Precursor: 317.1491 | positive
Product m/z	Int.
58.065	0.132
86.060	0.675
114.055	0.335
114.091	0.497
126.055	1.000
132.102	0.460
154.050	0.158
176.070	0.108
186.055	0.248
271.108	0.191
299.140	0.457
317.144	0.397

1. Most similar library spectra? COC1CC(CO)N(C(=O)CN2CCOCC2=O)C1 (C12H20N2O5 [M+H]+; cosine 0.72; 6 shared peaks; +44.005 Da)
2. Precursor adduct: [M+H]+
3. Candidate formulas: C17H20N2O4 (-1.5 ppm), C9H22ClFN6O3 (-2.4 ppm), C17H23ClF2O (+4.0 ppm), C11H26Cl2N4O2 (-4.6 ppm), C10H25FN4O2S2 (+4.8 ppm); 22 CHNOPSFCl formulas within 5 ppm
4. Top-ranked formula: C17H20N2O4
5. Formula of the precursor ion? C17H21N2O4+
6. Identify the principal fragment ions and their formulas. 299.140 C17H19N2O3+; 132.102 C6H14NO2+; 126.055 C6H8NO2+; 114.091 C6H12NO+; 86.060 C4H8NO+
7. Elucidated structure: O=C(Cc1cc(-c2ccccc2)on1)N1CCOCC1CCO
8. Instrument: Orbitrap ID-X
9. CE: NCE 30
